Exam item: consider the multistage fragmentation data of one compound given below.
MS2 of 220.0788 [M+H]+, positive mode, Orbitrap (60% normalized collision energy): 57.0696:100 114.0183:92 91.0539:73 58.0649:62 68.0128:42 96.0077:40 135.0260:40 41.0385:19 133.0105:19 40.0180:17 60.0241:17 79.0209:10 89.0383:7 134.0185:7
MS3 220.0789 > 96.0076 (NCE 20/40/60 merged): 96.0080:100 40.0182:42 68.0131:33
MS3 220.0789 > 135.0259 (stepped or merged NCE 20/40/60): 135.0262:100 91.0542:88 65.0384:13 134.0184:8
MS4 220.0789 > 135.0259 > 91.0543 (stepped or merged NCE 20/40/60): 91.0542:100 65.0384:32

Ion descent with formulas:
C9H12F2NO3+ -(C5H10F2O)-> C4H2NO2+
{"formula": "C9H11F2NO3", "smiles": "CC(C)(C)c1nc(C(F)F)c(C(=O)O)o1"}
